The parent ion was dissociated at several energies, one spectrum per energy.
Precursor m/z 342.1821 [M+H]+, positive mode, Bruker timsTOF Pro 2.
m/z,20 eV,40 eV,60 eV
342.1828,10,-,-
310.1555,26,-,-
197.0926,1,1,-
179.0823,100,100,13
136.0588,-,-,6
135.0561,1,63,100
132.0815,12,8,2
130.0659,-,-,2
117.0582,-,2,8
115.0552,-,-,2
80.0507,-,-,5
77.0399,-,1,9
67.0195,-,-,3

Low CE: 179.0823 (C9H11N2O2+) most intense. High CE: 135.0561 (C7H7N2O+) most intense.
FORMULA	C19H23N3O3
SMILES	COC1(c2ccccc2)CN(C(=O)c2n[nH]c3c2CC(C)OC3C)C1
